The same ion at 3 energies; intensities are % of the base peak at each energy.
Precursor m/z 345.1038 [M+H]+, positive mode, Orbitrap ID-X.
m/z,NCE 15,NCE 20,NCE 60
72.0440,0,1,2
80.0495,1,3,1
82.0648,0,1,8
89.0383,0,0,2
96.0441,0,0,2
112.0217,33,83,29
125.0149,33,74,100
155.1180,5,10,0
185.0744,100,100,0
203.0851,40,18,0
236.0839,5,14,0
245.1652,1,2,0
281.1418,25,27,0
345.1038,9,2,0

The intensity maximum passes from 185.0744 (C8H13N2OS+) at low energy to 125.0149 (C7H6Cl+) at high energy.
Fragment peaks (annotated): 203.0851 C8H15N2O2S+; 185.0744 C8H13N2OS+; 155.1180 C8H15N2O+; 125.0149 C7H6Cl+; 112.0217 C5H6NS+. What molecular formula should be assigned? C15H21ClN2O3S. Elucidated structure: CN(C)C(=O)C1CCN(S(=O)(=O)Cc2ccc(Cl)cc2)CC1.
